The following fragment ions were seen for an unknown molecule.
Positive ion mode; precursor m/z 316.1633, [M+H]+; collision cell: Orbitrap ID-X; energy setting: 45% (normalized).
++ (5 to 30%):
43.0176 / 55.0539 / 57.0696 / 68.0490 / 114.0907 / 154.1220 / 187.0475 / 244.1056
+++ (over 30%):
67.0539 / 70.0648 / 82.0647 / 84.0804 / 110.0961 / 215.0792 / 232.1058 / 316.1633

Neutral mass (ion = [M+H]+): 316.1633 - 1.0073 = 315.1560 Da.
Formula: C15H20F3N3O, +0.6 ppm, RDBE 6 (one of 16 candidates at 5 ppm).
What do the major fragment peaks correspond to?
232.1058 C10H13F3N3+, loss of C5H8O
215.0792 C10H10F3N2+, loss of C5H11NO
187.0475 C8H6F3N2+, loss of C7H15NO
110.0961 C7H12N+, loss of C8H9F3N2O
84.0804 C5H10N+, loss of C10H11F3N2O
82.0647 C5H8N+, loss of C10H13F3N2O
70.0648 C4H8N+, loss of C11H13F3N2O; pyrrolinium (proline/pyrrolidine immonium)
67.0539 C5H7+, loss of C10H14F3N3O
57.0696 C4H9+, loss of C11H12F3N3O; butyl cation
Top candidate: N-[1-(oxan-4-yl)pyrrolidin-3-yl]-4-(trifluoromethyl)pyridin-2-amine, C15H20F3N3O, SMILES FC(F)(F)c1ccnc(NC2CCN(C3CCOCC3)C2)c1
Because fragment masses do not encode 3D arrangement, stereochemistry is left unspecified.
